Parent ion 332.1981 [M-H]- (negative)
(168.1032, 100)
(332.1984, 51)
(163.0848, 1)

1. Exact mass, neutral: 333.2052
2. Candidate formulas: C18H27N3O3 (+0.4 ppm), C15H28FN3O4 (-3.0 ppm), C16H26F3N3O (+7.7 ppm); 17 CHNOPSFCl formulas within 10 ppm
3. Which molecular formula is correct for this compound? C18H27N3O3
4. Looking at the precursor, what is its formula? C18H26N3O3-
5. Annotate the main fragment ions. 168.1032 C9H14NO2-
6. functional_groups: carboxylic acid; amide; pyrrolidine; pyrazole
7. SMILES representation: O=C(CCc1c(C)nn(C)c1C)N1C(C(=O)O)CC2CCCCC21
8. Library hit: 1-[3-(1,3,5-trimethyl-1H-pyrazol-4-yl)propanoyl]-octahydro-1H-indole-2-carboxylic acid
9. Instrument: Bruker timsTOF Pro 2
10. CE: 20/40/60 eV combined
11. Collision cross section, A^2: 193.4
